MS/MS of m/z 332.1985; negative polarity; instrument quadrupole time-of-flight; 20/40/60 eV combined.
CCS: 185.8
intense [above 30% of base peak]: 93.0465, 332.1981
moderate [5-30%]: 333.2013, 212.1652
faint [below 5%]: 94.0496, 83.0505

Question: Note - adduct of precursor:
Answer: [M-H]-
Question: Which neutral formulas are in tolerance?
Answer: C18H27N3O3 (+1.6 ppm), C12H28N7O2P (+4.7 ppm), C14H23N9O (+9.7 ppm); 18 CHNOPSFCl formulas within 10 ppm
Question: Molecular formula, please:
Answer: C18H27N3O3
Question: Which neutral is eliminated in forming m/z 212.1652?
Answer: C6H4N2O
Question: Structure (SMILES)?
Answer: O=C(Nc1ccncc1)N(CC1(O)CCCC1)CC1(O)CCCC1
